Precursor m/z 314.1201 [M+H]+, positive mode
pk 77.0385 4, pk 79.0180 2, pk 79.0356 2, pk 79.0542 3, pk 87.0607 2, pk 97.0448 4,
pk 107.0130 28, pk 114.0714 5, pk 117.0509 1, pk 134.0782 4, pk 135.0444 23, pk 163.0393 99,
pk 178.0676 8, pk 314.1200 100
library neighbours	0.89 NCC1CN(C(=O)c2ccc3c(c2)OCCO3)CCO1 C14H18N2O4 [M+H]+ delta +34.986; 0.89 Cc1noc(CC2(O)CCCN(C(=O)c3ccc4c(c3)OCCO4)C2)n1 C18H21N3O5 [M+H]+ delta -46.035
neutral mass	313.1126
candidate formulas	C15H17F2NO4 (+0.8 ppm), C11H22ClFN3O2P (+1.9 ppm), C12H24ClNO4S (+4.4 ppm), C11H19N7S2 (-4.8 ppm); 41 CHNOPSFCl formulas within 10 ppm
formula	C15H17F2NO4
fragments	178.0676 C7H10F2NO2+; 163.0393 C9H7O3+; 135.0444 C8H7O2+; 114.0714 C6H9FN+; 107.0130 C6H3O2+
rdbe	7
groups	amide, alcohol, benzene ring, piperidine
smiles	O=C(c1ccc2c(c1)OCCO2)N1CCC(O)(C(F)F)CC1
instrument	Bruker timsTOF Pro 2
collision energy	stepped 20/40/60 eV
ccs	169.3
